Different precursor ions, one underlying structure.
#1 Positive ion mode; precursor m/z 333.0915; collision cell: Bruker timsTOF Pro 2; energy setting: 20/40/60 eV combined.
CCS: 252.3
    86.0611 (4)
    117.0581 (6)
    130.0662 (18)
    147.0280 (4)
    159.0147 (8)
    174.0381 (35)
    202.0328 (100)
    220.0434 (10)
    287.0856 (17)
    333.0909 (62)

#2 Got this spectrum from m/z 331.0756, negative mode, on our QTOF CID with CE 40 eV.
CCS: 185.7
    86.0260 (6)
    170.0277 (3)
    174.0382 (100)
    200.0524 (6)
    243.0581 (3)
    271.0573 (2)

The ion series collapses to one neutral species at 332.0842 from 333.0915 as [M+H]+, 332.0829 from 331.0756 as [M-H]-.
Q: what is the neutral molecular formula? C16H16N2O4S. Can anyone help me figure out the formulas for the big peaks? from the [M-H]- precursor, 243.0581 C13H11N2OS-; 174.0382 C10H8NS-; 86.0260 C3H4NO2-. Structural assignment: Cc1ccc(-c2nc(C(=O)N3CCOC(C(=O)O)C3)cs2)cc1.
